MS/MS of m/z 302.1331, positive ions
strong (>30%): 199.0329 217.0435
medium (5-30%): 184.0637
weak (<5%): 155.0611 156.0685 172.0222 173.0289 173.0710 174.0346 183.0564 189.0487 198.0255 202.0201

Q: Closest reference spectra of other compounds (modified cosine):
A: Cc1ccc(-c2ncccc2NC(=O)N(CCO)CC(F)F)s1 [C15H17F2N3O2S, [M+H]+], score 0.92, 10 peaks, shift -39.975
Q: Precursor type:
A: [M+H]+
Q: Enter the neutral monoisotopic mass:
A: 301.1249
Q: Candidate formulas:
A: C16H19N3OS (+3.1 ppm), C12H19N3O6 (-5.2 ppm), C8H23N5O3S2 (+5.3 ppm); 31 CHNOPSFCl formulas within 10 ppm
Q: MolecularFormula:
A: C16H19N3OS
Q: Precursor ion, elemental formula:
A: C16H20N3OS+
Q: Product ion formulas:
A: 217.0435 C11H9N2OS+; 202.0201 C10H6N2OS+; 199.0329 C11H7N2S+
Q: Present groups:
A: urea, pyridine, thiophene
Q: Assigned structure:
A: c1(-c2ccc(C)s2)ncccc1NC(=O)N(CC)C1CC1
Q: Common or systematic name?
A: 3-cyclopropyl-3-ethyl-1-[2-(5-methylthiophen-2-yl)pyridin-3-yl]urea
Q: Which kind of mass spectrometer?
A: Bruker timsTOF Pro 2
Q: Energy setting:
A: 40 eV
Q: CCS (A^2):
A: 170.2
